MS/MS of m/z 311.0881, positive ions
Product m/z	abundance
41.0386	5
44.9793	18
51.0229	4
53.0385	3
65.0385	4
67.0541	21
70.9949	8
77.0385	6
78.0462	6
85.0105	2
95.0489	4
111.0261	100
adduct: [M+H]+
candidate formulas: C14H18N2O2S2 (-0.5 ppm), C10H14F3N4O2P (+0.6 ppm), C9H10F4N6O2 (+2.2 ppm), C11H19O8P (-3.0 ppm), C9H18F4N2OS2 (+3.7 ppm); 31 CHNOPSFCl formulas within 5 ppm
formula: C14H18N2O2S2
groups: secondary amine, sulfonamide, benzene ring, thiophene
smiles: Cc1ccsc1CNCCc1ccc(S(N)(=O)=O)cc1
instrument: Orbitrap ID-X, MSn scans merged into one pseudo-MS2
collision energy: stepped or merged NCE 15/20/40/60
